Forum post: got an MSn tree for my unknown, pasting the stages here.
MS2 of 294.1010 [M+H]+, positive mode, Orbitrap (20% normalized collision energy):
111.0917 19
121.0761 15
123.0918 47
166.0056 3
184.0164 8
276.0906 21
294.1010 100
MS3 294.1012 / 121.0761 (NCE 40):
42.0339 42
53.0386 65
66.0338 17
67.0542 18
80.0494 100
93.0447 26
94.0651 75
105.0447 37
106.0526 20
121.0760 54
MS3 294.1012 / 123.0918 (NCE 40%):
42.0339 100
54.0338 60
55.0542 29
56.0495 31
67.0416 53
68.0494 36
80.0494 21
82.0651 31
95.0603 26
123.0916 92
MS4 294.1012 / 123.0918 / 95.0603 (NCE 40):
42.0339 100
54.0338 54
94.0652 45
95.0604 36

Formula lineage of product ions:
C14H17ClN3O2+, minus C7H8ClNO2 gives C7H9N2+
C14H17ClN3O2+, minus C7H6ClNO2 gives C7H11N2+, minus C2H4 gives C5H7N2+
formula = C14H16ClN3O2
smiles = CCc1nn(C)cc1CNc1ccc(Cl)c(C(=O)O)c1
